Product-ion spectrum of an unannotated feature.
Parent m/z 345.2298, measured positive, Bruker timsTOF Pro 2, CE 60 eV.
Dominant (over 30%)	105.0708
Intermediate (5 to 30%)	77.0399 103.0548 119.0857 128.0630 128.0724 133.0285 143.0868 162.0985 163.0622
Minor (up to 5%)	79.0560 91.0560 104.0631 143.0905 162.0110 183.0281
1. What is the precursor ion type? [M+H]+
2. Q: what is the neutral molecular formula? C19H28N4O2
3. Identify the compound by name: N-(2-{5-[(dimethylamino)methyl]-1,2,4-oxadiazol-3-yl}propan-2-yl)-4-(4-methylphenyl)butanamide
4. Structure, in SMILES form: Cc1ccc(CCCC(=O)NC(C)(C)c2noc(CN(C)C)n2)cc1
